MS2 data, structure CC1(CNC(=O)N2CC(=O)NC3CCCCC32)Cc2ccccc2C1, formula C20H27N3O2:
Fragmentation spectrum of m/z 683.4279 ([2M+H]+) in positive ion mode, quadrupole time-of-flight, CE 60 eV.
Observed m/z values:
| Mass | intensity | ion |
| ----- | ----- | ----- |
| 81.0704 | 15 | C6H9+ |
| 98.0970 | 16 | C6H12N+ |
| 101.0352 | 26 | C3H5N2O2+ |
| 110.0968 | 5 | C7H12N+ |
| 127.1234 | 51 | C7H15N2+ |
| 145.1015 | 4 | C11H13+ |
| 153.1028 | 35 | C8H13N2O+ |
| 155.1184 | 52 | C8H15N2O+ |
| 181.0977 | 100 | C9H13N2O2+ |
| 342.2183 | 29 | C20H28N3O2+ |
Collision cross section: 261.2
